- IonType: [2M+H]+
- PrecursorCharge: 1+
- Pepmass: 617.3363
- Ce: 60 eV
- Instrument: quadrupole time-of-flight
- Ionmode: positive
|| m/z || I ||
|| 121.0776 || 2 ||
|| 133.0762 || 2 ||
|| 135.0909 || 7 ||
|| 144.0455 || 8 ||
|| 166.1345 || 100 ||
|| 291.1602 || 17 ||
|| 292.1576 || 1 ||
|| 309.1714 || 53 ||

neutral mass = 308.1637
formula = C18H20N4O
smiles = CN(CC1CCn2ccnc2C1)C(=O)c1cc2ccccc2[nH]1
